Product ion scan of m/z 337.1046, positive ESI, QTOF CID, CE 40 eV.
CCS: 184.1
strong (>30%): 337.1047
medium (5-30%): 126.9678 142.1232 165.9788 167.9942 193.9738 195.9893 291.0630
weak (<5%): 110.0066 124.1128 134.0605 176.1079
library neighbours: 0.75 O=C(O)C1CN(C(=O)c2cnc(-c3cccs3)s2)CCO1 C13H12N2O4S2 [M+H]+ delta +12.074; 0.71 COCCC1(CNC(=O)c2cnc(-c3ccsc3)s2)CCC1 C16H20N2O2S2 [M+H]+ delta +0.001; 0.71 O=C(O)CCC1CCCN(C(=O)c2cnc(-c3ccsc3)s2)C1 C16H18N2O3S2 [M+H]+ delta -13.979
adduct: [M+H]+
candidate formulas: C10H19F3N2O5S (+1.9 ppm), C11H15F3N6OS (-2.1 ppm), C16H20N2O2S2 (+2.1 ppm), C10H22FO9P (-3.6 ppm); 90 CHNOPSFCl formulas within 10 ppm
formula: C16H20N2O2S2
smiles: CCC1(CO)CCN(C(=O)c2cnc(-c3ccsc3)s2)CC1
